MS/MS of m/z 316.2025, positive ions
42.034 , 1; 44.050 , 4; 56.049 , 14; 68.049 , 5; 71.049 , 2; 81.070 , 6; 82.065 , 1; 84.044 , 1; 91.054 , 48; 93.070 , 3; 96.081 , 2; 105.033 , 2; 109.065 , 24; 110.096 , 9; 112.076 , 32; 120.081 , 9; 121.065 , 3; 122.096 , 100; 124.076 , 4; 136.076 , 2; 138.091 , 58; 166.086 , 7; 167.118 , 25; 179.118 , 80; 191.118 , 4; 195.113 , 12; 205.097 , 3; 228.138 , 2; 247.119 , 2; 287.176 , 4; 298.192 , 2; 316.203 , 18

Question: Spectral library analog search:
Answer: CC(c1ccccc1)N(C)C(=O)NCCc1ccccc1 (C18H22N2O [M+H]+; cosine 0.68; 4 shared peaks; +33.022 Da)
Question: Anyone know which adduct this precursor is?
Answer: [M+H]+
Question: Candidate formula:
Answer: C18H25N3O2
Question: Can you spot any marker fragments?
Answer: 91.054 = benzyl/tropylium
Question: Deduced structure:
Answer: CN(Cc1ccccc1)C(=O)CNC(=O)C1CC12CCNCC2
Question: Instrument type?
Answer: Orbitrap ID-X
Question: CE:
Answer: 30% (normalized)
